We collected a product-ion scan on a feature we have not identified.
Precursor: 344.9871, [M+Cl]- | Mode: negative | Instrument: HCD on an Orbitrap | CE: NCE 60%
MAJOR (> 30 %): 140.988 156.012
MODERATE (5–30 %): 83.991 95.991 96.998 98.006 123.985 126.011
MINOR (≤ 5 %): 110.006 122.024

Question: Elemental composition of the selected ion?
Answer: C13H11Cl2N2O3S-
Question: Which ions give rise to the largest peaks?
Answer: 98.006 C4H4NS-, 96.998 C4H3NS-, 95.991 C4H2NS-
Question: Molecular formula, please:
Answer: C13H11ClN2O3S
Question: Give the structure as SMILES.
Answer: COC(=O)c1sccc1NC(=O)Nc1ccc(Cl)cc1
